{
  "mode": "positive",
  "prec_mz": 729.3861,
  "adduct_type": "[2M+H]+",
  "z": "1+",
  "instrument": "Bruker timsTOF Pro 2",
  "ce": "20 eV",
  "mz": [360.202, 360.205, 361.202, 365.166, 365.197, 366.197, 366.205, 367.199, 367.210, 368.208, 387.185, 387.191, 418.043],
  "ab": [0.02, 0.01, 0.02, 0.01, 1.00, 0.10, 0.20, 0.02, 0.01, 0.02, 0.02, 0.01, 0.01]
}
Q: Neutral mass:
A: 364.1899
Q: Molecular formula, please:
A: C21H24N4O2
Q: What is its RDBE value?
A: 12
